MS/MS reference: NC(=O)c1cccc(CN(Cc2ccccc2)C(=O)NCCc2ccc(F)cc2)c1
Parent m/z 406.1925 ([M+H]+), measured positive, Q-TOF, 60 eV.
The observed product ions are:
- 134.0605 (15) [C8H8NO+]
- 119.0495 (9) [C8H7O+]
- 106.0654 (7) [C7H8N+]
- 91.0543 (100) [C7H7+]
- 79.0542 (3) [C6H7+]
- 65.0388 (3)
CCS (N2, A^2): 190.0
